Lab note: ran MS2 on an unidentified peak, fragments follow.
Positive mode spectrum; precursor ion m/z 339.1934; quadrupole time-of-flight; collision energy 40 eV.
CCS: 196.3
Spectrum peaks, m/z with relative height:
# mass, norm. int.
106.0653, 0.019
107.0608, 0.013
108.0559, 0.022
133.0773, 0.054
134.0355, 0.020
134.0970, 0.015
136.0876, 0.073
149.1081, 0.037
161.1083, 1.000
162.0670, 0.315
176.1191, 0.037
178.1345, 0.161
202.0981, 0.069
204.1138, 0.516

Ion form [M+H]+; neutral M computed as 339.1934 - 1.0073 = 338.1861.
Mass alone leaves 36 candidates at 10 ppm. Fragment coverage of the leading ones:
C15H23FN6O2 -1.6 ppm, 100%
C18H22N6O +1.8 ppm, 100%
C17H26N2O5 +5.8 ppm, 100%
Coverage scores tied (C18H22N6O, C17H26N2O5); formula set to C18H22N6O (+1.8 ppm, RDBE 11).
Working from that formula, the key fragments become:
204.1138 C11H14N3O+, loss of C7H9N3
202.0981 C11H12N3O+, loss of C7H11N3
178.1345 C10H16N3+, loss of C8H7N3O
162.0670 C8H8N3O+, loss of C10H15N3
161.1083 C10H13N2+, loss of C8H10N4O
136.0876 C7H10N3+, loss of C11H13N3O
133.0773 C8H9N2+, loss of C10H14N4O
Which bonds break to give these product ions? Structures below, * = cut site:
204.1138 *C(=O)NCc1ccc(N2CCCC2)nc1
202.0981 *C(=O)NCc1ccc(N2CCCC2)nc1
178.1345 *NCc1ccc(N2CCCC2)nc1
162.0670 *C(=O)Nc1cnc(C2CC2)nc1
With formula C18H22N6O, the structure that explains the spectrum is O=C(NCc1ccc(N2CCCC2)nc1)Nc1cnc(C2CC2)nc1.
